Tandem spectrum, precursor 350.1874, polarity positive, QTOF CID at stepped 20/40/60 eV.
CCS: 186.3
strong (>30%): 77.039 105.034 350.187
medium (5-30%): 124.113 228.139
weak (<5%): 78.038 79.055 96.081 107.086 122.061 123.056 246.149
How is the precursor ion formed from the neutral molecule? [M+H]+. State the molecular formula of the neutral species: C21H23N3O2. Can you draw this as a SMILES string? O=C(NC12CCCC1N(C(=O)c1ccccc1)CCC2)c1cccnc1.
